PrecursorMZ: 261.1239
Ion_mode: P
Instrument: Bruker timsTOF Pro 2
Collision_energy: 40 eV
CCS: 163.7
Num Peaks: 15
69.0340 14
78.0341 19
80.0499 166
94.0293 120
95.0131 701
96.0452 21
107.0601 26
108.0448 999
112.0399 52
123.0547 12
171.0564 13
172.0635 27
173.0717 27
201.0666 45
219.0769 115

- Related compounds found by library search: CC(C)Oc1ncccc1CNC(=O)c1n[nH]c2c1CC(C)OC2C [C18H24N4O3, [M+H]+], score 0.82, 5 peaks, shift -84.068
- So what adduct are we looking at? [M+H]+
- Anyone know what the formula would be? C14H16N2O3
- Looking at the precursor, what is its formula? C14H17N2O3+
- Groups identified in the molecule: amide; pyridine; furan
- Candidate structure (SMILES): CC(C)Oc1ccc(CNC(=O)c2ccoc2)cn1
